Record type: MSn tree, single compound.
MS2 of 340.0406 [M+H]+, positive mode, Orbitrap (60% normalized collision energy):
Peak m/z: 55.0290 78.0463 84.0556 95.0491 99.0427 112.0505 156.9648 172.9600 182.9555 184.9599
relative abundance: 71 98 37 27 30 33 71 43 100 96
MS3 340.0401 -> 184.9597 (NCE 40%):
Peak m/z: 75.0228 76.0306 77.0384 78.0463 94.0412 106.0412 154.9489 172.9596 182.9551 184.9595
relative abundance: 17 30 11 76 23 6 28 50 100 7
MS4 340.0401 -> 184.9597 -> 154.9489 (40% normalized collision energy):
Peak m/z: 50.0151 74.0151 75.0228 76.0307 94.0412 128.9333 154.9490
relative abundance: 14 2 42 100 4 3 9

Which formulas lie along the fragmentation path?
C12H15BrN5O2+ -(C5H9N5O)-> C7H6BrO+ -(CH2O)-> C6H4Br+
Composition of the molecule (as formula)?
C12H14BrN5O2
What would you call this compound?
2-(4-bromophenoxy)-N-(1-propyl-1H-tetraazol-5-yl)acetamide
Suggested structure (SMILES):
CCCn1nnnc1NC(=O)COc1ccc(Br)cc1
